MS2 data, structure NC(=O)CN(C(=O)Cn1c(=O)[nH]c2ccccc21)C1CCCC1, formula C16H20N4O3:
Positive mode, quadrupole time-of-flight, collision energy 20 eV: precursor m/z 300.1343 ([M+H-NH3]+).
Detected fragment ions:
>30%: 175.0509 147.0561 98.0971
5-30%: 204.0772 300.1343
<5%: 232.0719
